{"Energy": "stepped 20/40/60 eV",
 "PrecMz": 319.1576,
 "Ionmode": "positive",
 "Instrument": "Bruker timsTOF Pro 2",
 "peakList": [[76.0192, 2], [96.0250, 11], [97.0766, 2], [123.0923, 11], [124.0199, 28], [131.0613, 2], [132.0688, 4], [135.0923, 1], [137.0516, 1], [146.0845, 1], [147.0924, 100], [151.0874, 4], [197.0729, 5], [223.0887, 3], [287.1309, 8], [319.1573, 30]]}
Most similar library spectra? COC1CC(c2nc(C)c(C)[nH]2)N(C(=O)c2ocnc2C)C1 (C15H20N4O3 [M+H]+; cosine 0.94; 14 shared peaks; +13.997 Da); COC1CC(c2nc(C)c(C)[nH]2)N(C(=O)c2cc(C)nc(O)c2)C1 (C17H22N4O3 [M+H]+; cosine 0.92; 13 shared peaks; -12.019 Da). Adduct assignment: [M+H]+. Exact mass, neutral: 318.1492. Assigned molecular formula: C16H19FN4O2. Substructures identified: amide; methoxy; pyridine; pyrrolidine; imidazole; aryl fluoride. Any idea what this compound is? 4-[(2S,4R)-2-(4,5-dimethyl-1H-imidazol-2-yl)-4-methoxypyrrolidine-1-carbonyl]-3-fluoropyridine. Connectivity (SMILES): COC1CC(c2nc(C)c(C)[nH]2)N(C(=O)c2ccncc2F)C1.
